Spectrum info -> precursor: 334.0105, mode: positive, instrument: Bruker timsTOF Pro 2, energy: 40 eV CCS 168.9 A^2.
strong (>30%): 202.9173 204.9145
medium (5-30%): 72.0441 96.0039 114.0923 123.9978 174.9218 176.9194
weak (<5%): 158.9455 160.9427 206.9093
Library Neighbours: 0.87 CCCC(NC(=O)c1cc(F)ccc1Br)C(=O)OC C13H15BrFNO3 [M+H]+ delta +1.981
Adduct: [M+H]+
Formula: C12H16BrNO3S
Fragments: 202.9173 C6H4BrOS+; 174.9218 C5H4BrS+; 114.0923 C6H12NO+; 96.0039 C5H4S+; 72.0441 C3H6NO+
Groups: amide; sulfone; benzene ring; aryl bromide
Smiles: CC(C)NC(=O)CCS(=O)(=O)c1cccc(Br)c1
